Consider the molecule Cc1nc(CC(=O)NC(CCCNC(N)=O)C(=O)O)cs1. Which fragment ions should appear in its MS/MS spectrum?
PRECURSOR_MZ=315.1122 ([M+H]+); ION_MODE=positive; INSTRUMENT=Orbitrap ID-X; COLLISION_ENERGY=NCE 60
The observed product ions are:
m/z 70.065   34, 70.995   28, 112.021   100, 113.071   4, 114.055   4, 130.032   14, 139.032   4, 140.016   15.
